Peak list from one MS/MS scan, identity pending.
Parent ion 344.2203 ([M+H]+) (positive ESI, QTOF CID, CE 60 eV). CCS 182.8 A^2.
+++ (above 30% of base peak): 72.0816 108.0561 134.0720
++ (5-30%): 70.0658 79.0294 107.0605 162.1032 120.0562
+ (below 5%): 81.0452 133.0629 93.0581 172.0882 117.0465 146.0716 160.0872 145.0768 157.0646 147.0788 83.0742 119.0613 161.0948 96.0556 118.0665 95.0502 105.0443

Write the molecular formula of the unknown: C17H25N7O. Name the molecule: N-{1-[2-(dimethylamino)ethyl]-1H-pyrazol-3-yl}-1-(pyrazin-2-yl)piperidine-4-carboxamide. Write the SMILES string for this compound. CN(C)CCn1ccc(NC(=O)C2CCN(c3cnccn3)CC2)n1.
